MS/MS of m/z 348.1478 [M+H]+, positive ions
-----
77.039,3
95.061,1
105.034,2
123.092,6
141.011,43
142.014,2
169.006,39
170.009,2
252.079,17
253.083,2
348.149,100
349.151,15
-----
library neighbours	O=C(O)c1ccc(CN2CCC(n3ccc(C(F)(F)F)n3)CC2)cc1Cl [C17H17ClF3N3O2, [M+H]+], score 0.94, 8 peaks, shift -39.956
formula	C18H22ClN3O2
precursor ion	C18H23ClN3O2+
fragments	252.079 C13H15ClNO2+, 169.006 C8H6ClO2+, 141.011 C7H6ClO+
diagnostic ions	105.034 = benzoyl, 77.039 = phenyl
name	2-chloro-4-{[4-(1-ethyl-1H-pyrazol-4-yl)piperidin-1-yl]methyl}benzoic acid
smiles	CCn1cc(C2CCN(Cc3ccc(C(=O)O)c(Cl)c3)CC2)cn1
instrument	Bruker timsTOF Pro 2
collision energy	stepped 20/40/60 eV
ccs	191.5
